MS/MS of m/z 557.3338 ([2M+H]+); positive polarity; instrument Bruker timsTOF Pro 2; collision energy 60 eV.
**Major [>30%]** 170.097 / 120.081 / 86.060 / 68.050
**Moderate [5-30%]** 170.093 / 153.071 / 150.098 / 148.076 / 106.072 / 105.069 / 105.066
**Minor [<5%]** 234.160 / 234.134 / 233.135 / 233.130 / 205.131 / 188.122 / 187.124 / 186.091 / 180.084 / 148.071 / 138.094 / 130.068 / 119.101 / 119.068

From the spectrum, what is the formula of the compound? C15H22N2O3. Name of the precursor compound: N-{[2-(ethoxymethyl)phenyl]methyl}-4-hydroxypyrrolidine-2-carboxamide. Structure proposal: N1CC(O)CC1C(=O)NCc1ccccc1COCC.
